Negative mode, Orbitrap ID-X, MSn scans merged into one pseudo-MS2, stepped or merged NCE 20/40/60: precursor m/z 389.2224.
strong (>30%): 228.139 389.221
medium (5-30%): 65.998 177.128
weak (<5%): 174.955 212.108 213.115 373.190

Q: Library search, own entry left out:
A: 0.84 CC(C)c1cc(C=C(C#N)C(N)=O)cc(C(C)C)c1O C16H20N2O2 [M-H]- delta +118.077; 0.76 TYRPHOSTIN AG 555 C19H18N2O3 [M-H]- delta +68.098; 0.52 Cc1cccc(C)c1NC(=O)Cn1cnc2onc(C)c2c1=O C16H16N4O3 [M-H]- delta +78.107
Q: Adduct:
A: [M-H]-
Q: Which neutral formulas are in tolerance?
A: C18H27FN8O (+1.3 ppm), C25H30N2O2 (-2.7 ppm), C19H35ClF4O (-4.0 ppm), C12H29F3N8O3 (-4.6 ppm); 23 CHNOPSFCl formulas within 5 ppm
Q: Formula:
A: C25H30N2O2
Q: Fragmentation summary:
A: 373.190 C24H25N2O2-; 228.139 C15H18NO-; 212.108 C14H14NO-; 177.128 C12H17O-
Q: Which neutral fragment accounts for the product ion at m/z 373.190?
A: CH4
Q: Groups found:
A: amide, phenol, nitrile, benzene ring
Q: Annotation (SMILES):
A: CC(C)c1cc(C=C(C#N)C(=O)NCCCc2ccccc2)cc(C(C)C)c1O
